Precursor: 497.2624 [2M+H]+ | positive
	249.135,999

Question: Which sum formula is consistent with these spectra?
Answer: C12H16N4O2
Question: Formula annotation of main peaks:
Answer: 249.135 C12H17N4O2+
Question: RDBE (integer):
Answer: 7
Question: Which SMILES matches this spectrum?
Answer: Cc1coc(C)c1C(=O)NCc1nnc(C)n1C
Question: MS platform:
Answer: Bruker timsTOF Pro 2
Question: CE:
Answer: 20 eV
Question: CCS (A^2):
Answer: 214.7
